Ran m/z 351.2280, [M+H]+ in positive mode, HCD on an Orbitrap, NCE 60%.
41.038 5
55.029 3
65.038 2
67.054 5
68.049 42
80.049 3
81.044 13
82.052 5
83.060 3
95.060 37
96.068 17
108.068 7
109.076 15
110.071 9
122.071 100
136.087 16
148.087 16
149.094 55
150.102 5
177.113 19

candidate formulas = C19H36ClFS (-0.9 ppm), C16H31FN2O5 (-2.8 ppm), C20H26N6 (-3.3 ppm), C17H35O5P (-4.2 ppm), C18H35ClO4 (-4.8 ppm); 14 CHNOPSFCl formulas within 5 ppm
formula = C20H26N6
smiles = CC(C)(C)c1nc2ccccc2n1C1CN(Cc2nnc3n2CCC3)C1
name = 2-tert-butyl-1-[1-({5H,6H,7H-pyrrolo[2,1-c][1,2,4]triazol-3-yl}methyl)azetidin-3-yl]-1H-1,3-benzodiazole
